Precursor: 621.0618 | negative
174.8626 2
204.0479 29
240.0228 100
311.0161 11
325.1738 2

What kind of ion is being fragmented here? [2M-H]-. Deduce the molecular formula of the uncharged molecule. C12H10ClF4NO2. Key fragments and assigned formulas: 240.0228 C11H8ClFNO2-. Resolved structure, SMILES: O=C(c1ccc(F)cc1Cl)N1CCC(O)(C(F)(F)F)C1. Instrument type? Bruker timsTOF Pro 2. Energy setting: 20 eV. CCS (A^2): 229.4.
